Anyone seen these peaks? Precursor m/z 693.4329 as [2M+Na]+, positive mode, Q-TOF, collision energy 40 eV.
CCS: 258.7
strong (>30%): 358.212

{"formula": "C18H29N3O3", "precursor_ion": "C36H58N6NaO6+"}
